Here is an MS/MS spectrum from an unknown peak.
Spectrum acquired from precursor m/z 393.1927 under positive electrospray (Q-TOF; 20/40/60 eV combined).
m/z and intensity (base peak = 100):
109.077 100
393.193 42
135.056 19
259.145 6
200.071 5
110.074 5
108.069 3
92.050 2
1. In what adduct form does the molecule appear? [M+H]+
2. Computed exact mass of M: 392.1848
3. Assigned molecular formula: C22H24N4O3
4. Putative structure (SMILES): CCCOc1ccc(Oc2ncccc2CNC(=O)Nc2ccncc2C)cc1
